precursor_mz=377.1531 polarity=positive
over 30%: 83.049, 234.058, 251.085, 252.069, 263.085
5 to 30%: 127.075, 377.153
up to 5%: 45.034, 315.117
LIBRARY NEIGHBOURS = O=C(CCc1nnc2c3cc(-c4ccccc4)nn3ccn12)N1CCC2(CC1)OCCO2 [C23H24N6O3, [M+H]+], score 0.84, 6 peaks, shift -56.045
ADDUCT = [M+H]+
CANDIDATE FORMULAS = C11H26ClFN6O3S (-0.4 ppm), C19H24N2O4S (+0.4 ppm), C27H20O2 (-1.3 ppm), C12H21F5N6S (-2.7 ppm), C13H27Cl2FN4O3 (+3.7 ppm); 57 CHNOPSFCl formulas within 5 ppm
FORMULA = C19H24N2O4S
SMILES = CCCn1ccc2sc(C)c(C(=O)N3CCC4(CC3)OCCO4)c2c1=O
NAME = 3-{1,4-DIOXA-8-AZASPIRO[4.5]DECANE-8-CARBONYL}-2-METHYL-5-PROPYL-4H,5H-THIENO[3,2-C]PYRIDIN-4-ONE
INSTRUMENT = Orbitrap ID-X
COLLISION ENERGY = NCE 30%
